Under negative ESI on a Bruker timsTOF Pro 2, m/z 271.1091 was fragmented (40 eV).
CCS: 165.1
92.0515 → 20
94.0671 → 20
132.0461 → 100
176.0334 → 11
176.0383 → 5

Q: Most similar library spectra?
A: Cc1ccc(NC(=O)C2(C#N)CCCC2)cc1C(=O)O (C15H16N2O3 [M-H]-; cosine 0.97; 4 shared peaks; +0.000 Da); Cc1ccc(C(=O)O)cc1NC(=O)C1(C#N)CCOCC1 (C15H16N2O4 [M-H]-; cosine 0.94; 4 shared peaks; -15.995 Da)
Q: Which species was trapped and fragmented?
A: [M-H]-
Q: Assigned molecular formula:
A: C15H16N2O3
Q: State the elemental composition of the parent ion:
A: C15H15N2O3-
Q: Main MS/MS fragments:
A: 176.0334 C9H6NO3-; 132.0461 C8H6NO-; 94.0671 C6H8N-; 92.0515 C6H6N-
Q: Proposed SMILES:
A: Cc1ccc(C(=O)O)cc1NC(=O)C1(C#N)CCCC1
